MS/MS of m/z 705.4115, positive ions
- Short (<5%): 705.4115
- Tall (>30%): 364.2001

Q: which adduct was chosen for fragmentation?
[2M+Na]+
Suggest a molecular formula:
C20H27N3O2
Precursor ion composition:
C40H54N6NaO4+
Assigned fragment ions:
364.2001 C20H27N3NaO2+
Which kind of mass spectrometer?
Bruker timsTOF Pro 2
Which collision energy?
20/40/60 eV combined
CCS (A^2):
276.4
